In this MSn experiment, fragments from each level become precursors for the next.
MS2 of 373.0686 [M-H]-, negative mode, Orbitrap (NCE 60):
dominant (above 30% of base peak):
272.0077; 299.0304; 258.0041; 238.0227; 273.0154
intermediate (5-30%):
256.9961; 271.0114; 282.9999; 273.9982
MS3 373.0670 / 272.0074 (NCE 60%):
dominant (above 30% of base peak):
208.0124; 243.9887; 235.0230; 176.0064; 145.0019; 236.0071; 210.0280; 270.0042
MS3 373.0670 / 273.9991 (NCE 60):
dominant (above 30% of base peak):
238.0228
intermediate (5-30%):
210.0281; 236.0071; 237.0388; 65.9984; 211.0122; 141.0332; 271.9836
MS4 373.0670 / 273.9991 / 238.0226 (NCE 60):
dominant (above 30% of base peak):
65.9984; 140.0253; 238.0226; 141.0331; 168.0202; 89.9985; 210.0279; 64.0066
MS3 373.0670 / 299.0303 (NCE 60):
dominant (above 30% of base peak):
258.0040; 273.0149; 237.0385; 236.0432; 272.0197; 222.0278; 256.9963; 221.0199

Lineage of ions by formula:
C15H13ClF3N4O2-, minus C3H6O2 gives C12H7ClF3N4-
Proposed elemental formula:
C15H14ClF3N4O2
Proposed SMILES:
Cc1[nH]c2c(N3CCOC(CO)C3)c(C#N)c(C(F)(F)F)nc2c1Cl
